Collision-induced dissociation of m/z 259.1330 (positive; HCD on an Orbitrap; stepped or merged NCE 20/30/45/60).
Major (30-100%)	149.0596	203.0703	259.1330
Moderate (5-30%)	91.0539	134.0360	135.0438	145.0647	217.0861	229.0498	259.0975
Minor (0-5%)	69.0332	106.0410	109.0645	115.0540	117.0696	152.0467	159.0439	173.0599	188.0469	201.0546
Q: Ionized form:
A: [M+H]+
Q: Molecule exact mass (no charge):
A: 258.1256
Q: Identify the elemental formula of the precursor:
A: C16H19O3+
Q: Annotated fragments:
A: 217.0861 C13H13O3+, 173.0599 C11H9O2+, 149.0596 C9H9O2+, 145.0647 C10H9O+, 115.0540 C9H7+
Q: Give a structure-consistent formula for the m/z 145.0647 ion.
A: C10H9O+
Q: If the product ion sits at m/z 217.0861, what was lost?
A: C3H6
Q: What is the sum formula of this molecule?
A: C16H18O3
Q: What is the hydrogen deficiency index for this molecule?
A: 8
Q: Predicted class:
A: 1-benzopyrans
Q: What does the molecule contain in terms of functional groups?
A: methoxy, benzene ring
Q: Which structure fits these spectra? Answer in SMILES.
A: O=c1c(C(C)(C)C=C)c(OC)oc2cccc(C)c12
